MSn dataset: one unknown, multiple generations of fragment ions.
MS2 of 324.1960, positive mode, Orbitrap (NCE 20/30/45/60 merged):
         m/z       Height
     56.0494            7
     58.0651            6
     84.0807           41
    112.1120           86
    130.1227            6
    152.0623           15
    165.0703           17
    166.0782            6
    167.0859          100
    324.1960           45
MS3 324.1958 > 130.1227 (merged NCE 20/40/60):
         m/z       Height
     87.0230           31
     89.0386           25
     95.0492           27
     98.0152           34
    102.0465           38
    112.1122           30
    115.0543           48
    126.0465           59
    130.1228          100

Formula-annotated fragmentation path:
C21H26NO2+ -(C14H10O)-> C7H16NO+
Adduct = [M+H]+
Formula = C21H25NO2
Class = Benzenoids > Benzene and substituted derivatives > Diphenylmethanes
Smiles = CCN1CCCC(OC(=O)C(c2ccccc2)c2ccccc2)C1
Name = piperidolate
